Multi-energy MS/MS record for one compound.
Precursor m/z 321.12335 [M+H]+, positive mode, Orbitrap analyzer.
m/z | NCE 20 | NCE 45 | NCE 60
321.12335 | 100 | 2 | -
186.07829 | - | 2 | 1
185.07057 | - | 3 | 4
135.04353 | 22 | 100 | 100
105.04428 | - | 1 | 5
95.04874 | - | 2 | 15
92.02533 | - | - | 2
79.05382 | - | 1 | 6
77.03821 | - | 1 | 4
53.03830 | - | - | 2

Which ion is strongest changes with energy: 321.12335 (C19H17N2O3+) at the low end, 135.04353 (C8H7O2+) at the high end.
1. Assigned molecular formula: C19H16N2O3
2. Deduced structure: O=C(c1ccccc1OC)N1CCn2c1cc1ccccc1c2=O
